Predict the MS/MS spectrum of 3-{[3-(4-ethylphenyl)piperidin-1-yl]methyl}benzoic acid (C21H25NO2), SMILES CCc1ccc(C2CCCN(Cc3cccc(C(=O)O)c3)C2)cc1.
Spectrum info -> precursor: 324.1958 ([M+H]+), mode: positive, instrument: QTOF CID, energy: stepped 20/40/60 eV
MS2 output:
77.0386:14;79.0543:7;89.0388:4;91.0546:7;107.0496:9;
117.0704:5;119.0859:11;135.0445:97;145.1016:2;164.0711:2;
188.1438:6;324.1965:100
